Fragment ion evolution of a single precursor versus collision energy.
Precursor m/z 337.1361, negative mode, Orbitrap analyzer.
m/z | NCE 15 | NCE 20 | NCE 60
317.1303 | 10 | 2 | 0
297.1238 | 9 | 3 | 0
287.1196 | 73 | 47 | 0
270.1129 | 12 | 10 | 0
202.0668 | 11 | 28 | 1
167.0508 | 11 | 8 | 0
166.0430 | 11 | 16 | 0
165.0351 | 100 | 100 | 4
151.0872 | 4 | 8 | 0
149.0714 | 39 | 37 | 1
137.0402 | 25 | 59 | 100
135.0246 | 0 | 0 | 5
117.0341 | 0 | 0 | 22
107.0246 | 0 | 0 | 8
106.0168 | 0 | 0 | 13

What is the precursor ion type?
[M-H]-
For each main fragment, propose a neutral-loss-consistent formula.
317.1303 C17H18FN2O3-; 287.1196 C16H16FN2O2-; 202.0668 C12H9FNO-; 149.0714 C8H9N2O-; 106.0168 C5H2N2O-
Which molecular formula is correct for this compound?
C17H20F2N2O3
Structural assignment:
CC(C)N1C(=O)CCC1C(=O)NC1(c2c(F)cccc2F)COC1
Can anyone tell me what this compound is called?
(2S)-N-[3-(2,6-difluorophenyl)oxetan-3-yl]-5-oxo-1-(propan-2-yl)pyrrolidine-2-carboxamide
